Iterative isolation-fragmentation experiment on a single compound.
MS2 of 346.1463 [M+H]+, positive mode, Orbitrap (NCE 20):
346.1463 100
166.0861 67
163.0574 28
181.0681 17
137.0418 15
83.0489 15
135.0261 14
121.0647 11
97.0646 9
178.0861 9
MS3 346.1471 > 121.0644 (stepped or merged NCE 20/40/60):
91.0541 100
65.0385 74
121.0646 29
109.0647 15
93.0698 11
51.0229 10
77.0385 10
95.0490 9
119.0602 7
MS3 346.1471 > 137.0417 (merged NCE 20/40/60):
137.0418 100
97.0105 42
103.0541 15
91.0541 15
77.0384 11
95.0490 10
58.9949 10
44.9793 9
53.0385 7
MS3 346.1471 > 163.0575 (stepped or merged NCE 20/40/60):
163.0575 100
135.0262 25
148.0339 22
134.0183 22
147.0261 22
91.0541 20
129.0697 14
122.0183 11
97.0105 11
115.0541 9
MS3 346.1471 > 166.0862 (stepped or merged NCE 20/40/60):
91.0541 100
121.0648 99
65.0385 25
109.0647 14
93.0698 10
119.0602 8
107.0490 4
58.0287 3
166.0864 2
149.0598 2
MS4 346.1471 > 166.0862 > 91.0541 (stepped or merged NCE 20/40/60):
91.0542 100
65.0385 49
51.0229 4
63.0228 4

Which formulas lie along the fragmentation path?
C19H24NO3S+ -(C11H15NO2S)-> C8H9O+
C19H24NO3S+ -(C11H15NO3)-> C8H9S+
C19H24NO3S+ -(C9H13NO3)-> C10H11S+
C19H24NO3S+ -(C10H12OS)-> C9H12NO2+ -(C2H5NO2)-> C7H7+
FORMULA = C19H23NO3S
SMILES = Cc1ccccc1OCC(=O)NCC1(c2ccsc2)CCOCC1
